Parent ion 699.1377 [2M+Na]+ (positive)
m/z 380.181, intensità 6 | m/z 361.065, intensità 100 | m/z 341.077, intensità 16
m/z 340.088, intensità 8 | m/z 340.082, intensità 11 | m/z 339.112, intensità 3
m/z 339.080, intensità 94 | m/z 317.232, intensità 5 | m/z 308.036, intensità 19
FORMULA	C15H15FN2O4S
SMILES	CNC(=O)c1cccc(NS(=O)(=O)c2ccc(OC)cc2F)c1
NAME	3-(2-fluoro-4-methoxybenzenesulfonamido)-N-methylbenzamide
INSTRUMENT	Bruker timsTOF Pro 2
COLLISION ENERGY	60 eV
CCS	230.6
